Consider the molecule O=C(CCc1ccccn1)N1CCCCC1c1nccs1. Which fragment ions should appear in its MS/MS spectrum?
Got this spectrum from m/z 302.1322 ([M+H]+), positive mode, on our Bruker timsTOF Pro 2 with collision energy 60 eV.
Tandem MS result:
LARGE (over 30%): 106.0659 [C7H8N+]
MEDIUM (5 to 30%): 78.0342 [C5H4N+] 134.0610 [C8H8NO+]
SMALL (up to 5%): 77.0390 [C6H5+]
Ion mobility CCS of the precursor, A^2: 167.9
